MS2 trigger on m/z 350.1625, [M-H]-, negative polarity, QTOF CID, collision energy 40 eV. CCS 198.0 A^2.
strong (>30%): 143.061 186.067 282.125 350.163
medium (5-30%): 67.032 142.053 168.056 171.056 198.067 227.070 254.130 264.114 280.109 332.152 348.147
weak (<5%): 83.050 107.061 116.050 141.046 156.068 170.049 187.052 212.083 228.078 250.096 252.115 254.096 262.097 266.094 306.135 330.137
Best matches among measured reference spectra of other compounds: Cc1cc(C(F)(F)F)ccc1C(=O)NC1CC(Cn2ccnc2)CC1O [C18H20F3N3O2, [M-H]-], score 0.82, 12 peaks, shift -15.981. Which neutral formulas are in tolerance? C19H21N5O2 (+0.7 ppm), C14H21F4N5O (+4.4 ppm), C16H25N5O2S (-8.9 ppm); 40 CHNOPSFCl formulas within 10 ppm. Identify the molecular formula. C19H21N5O2. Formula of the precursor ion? C19H20N5O2-. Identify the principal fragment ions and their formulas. 332.152 C19H18N5O-, 282.125 C16H16N3O2-, 198.067 C11H8N3O-, 186.067 C10H8N3O-, 171.056 C10H7N2O-, 168.056 C10H6N3-, 143.061 C9H7N2-, 142.053 C9H6N2-. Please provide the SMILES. O=C(NC1CC(Cn2ccnc2)CC1O)c1ccc(-c2c[nH]cn2)cc1.
